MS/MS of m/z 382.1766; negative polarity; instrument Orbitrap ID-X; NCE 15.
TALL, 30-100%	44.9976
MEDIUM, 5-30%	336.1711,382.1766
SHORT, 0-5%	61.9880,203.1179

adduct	[M+HCOO]-
candidate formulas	C10H21F2N9O2 (-0.7 ppm), C20H23N3O2 (-1.9 ppm), C15H23F4N3O (+2.0 ppm); 15 CHNOPSFCl formulas within 5 ppm
formula	C20H23N3O2
smiles	Cc1ccc(N2CC(CNC(=O)NCc3ccccc3)CC2=O)cc1
